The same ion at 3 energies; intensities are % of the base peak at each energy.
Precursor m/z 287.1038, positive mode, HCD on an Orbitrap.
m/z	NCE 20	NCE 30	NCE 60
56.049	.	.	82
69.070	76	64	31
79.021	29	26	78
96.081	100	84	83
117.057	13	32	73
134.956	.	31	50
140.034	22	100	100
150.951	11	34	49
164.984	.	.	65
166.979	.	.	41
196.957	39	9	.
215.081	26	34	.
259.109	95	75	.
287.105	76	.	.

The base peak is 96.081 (C6H10N+) when the collision energy is low and 140.034 (C6H6NO3+) when it is high.
Q: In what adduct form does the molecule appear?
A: [M+H-H2O]+
Q: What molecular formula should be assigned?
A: C15H16N2O5
Q: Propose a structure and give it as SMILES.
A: CCOc1ccc(NC(=O)CCc2ocnc2C(=O)O)cc1
